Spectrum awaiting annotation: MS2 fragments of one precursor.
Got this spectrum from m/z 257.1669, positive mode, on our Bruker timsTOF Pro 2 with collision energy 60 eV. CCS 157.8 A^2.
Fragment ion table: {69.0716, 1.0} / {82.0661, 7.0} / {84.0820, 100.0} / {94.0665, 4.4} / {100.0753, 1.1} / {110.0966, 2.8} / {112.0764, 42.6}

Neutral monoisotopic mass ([M+H]+): 257.1669 - 1.0073 = 256.1596 Da
Candidates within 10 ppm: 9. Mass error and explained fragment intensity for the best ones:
C13H21FN2O2 +3.6 ppm, 100%
C13H24N2OS -5.1 ppm, 100%
C16H20N2O +8.0 ppm, 100%
Both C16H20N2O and C13H21FN2O2 rationalize the MS/MS pattern to the same extent, and the correct formula is C13H21FN2O2 (+3.6 ppm, RDBE 4).
Candidate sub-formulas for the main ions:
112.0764 C6H10NO+, loss of C7H12FNO
84.0820 C5H10N+, loss of C8H12FNO2; tetrahydropyridinium (piperidine type)
82.0661 C5H8N+, loss of C8H14FNO2
Matched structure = N-(cyclopropylmethyl)-1-(3-fluoropropanoyl)piperidine-3-carboxamide, C13H21FN2O2, O=C(NCC1CC1)C1CCCN(C(=O)CCF)C1
